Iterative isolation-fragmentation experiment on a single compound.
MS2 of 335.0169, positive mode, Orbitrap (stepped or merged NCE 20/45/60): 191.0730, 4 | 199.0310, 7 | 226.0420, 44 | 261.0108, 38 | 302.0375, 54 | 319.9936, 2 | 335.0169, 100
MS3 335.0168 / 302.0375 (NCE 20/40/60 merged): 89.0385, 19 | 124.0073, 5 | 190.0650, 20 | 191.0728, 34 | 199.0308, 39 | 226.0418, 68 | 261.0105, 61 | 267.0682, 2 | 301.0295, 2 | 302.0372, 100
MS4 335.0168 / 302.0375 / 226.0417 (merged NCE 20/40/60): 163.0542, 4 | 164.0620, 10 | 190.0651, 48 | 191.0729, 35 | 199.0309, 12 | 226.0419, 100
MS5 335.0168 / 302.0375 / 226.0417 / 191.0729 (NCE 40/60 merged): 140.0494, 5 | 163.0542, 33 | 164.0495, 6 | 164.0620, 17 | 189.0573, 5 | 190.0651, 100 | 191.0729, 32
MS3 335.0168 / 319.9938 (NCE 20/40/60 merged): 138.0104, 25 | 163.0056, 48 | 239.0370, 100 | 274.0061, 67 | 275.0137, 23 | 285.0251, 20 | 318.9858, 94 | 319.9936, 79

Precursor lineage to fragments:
C16H13Cl2N2S+, minus HS gives C16H12Cl2N2+, minus C2H3ClN gives C14H9ClN+, minus Cl gives C14H9N+
C16H13Cl2N2S+, minus CH3 gives C15H10Cl2N2S+
{"adduct": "[M+H]+", "formula": "C16H12Cl2N2S", "smiles": "CN1C(=S)CN=C(c2ccccc2Cl)c2cc(Cl)ccc21"}
